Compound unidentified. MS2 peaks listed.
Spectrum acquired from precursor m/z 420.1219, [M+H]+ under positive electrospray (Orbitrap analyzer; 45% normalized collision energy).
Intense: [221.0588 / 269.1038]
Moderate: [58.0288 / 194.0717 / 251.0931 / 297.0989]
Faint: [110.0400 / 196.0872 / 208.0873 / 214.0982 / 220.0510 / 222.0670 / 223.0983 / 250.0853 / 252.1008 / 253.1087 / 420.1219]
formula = C22H18ClN5O2
smiles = CN(C(=O)c1cn2c(-c3ccc(C(=O)NC)cc3)cnc2cn1)c1ccc(Cl)cc1
